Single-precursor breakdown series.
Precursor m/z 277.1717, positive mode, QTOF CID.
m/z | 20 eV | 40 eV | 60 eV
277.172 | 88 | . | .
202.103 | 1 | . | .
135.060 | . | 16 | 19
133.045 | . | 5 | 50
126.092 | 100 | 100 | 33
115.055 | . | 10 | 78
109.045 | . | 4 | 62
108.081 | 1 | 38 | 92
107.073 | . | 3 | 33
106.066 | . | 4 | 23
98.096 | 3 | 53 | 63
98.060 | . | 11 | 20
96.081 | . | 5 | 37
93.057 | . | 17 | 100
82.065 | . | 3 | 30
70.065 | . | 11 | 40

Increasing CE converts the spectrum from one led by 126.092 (C7H12NO+) to one led by 93.057 (C6H7N+).
- Selected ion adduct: [M+H]+
- Which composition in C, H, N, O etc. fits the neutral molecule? C16H21FN2O
- Structure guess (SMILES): CN1CCC(C(=O)NC2CC2c2cccc(F)c2)CC1
